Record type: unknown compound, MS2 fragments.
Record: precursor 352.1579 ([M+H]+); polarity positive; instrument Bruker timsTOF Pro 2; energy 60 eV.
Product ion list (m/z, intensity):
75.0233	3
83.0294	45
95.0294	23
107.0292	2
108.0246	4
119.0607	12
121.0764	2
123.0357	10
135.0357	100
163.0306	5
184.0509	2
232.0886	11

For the [M+H]+ case the neutral comes to 352.1579 - 1.0073 = 351.1506 Da.
Mass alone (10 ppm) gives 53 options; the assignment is C19H18FN5O, error +3.1 ppm, RDBE 13.
With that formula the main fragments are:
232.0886 C12H11FN3O+, loss of C7H8N2
119.0607 C7H7N2+, loss of C12H12FN3O
95.0294 C6H4F+, loss of C13H15N5O
Likely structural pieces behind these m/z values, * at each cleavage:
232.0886 *C(=O)c1nc(CCC)n(-c2ccccc2F)n1
119.0607 *N1CCc2cnccc21
95.0294 *c1ccccc1F
Annotation: CCCc1nc(C(=O)N2CCc3cnccc32)nn1-c1ccccc1F, C19H18FN5O
